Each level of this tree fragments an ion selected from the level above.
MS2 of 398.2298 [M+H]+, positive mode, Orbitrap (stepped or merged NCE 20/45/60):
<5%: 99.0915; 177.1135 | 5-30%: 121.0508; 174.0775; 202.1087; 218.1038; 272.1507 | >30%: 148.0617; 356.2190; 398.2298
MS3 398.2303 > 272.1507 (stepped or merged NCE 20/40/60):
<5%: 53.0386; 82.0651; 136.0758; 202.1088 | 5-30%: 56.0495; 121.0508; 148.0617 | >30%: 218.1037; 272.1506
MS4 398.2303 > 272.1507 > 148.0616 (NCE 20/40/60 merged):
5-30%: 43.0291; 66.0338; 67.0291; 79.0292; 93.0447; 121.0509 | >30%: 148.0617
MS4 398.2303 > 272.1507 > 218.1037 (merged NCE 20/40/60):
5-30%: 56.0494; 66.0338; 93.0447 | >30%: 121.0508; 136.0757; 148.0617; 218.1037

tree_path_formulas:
C20H28N7O2+ -(C6H10N2O)-> C14H18N5O+ -(C8H12O)-> C6H6N5+
C20H28N7O2+ -(C6H10N2O)-> C14H18N5O+ -(C4H6)-> C10H12N5O+
Formula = C20H27N7O2
Smiles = CC(=O)N1CCN(CC#CCOC2CCN(c3ccc4nncn4n3)CC2)CC1
